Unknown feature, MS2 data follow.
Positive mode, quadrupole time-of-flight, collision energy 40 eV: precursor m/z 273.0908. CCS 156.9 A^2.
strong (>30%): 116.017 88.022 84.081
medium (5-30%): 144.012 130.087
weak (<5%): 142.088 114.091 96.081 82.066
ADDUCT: [M+H]+
FORMULA: C11H16N2O4S
SMILES: CC1(C(=O)O)CCCN1C(=O)CN1CSCC1=O
